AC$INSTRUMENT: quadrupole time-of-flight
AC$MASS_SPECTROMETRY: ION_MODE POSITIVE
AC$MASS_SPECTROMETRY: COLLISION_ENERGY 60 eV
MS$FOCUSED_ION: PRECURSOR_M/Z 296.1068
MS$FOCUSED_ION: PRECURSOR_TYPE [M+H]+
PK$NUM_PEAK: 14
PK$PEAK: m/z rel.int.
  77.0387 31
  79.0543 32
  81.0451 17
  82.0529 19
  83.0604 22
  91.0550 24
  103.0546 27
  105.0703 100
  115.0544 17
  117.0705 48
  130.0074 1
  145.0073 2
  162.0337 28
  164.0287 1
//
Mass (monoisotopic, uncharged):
295.0991
What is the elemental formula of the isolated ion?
C13H18N3O3S+
Top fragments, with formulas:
117.0705 C9H9+, 105.0703 C8H9+, 103.0546 C8H7+, 79.0543 C6H7+, 77.0387 C6H5+
Note: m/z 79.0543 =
C6H7+
The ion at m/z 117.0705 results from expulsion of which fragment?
C4H9N3O3S
Structurally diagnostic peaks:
91.0550 = benzyl/tropylium, 77.0387 = phenyl
Formula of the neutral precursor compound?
C13H17N3O3S
Sum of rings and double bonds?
7
Which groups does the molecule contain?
alcohol, sulfonamide, benzene ring, imidazole
Annotated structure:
N(Cc1ccc(CCO)cc1)S(=O)(=O)c1cn(C)cn1
Name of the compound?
N-{[4-(2-hydroxyethyl)phenyl]methyl}-1-methyl-1H-imidazole-4-sulfonamide
